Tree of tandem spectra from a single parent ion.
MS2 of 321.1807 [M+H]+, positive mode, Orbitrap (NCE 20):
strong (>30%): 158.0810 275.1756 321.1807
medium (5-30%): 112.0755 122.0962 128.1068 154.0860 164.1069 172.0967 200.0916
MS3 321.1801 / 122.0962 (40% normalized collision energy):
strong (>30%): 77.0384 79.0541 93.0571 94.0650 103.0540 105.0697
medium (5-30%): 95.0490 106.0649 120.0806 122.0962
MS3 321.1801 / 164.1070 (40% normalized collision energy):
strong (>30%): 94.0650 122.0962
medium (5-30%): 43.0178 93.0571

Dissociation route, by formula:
C17H25N2O4+, minus C9H13NO4 gives C8H12N+
C17H25N2O4+, minus C7H11NO3 gives C10H14NO+
- Assigned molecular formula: C17H24N2O4
- Identity: 4-(2-ethylanilino)-4-oxo-2-(oxolan-2-ylmethylamino)butanoic acid
- What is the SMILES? c1ccc(CC)c(NC(=O)CC(NCC2CCCO2)C(=O)O)c1
